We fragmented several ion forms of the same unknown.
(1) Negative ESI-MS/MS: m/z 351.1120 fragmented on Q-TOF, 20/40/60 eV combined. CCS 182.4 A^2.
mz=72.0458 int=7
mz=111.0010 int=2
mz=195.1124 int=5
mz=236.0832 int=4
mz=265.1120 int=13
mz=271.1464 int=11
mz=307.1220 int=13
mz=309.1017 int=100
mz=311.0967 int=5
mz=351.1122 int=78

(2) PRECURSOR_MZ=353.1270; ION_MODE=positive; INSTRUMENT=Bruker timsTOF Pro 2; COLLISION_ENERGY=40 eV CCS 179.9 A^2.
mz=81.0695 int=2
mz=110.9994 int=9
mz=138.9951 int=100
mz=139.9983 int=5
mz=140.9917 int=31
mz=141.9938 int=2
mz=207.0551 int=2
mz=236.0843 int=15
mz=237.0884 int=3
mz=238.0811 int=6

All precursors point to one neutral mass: 352.1193 from 351.1120 as [M-H]-; 352.1197 from 353.1270 as [M+H]+.
1. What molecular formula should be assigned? C17H21ClN2O4
2. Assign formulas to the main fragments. from the [M-H]- precursor, 309.1017 C15H18ClN2O3-; 307.1220 C16H20ClN2O2-; 271.1464 C16H19N2O2-; 265.1120 C14H18ClN2O-; 72.0458 C3H6NO-
3. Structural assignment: CC(=O)N(CC(=O)O)C1CCCN(C(=O)c2cccc(Cl)c2)CC1
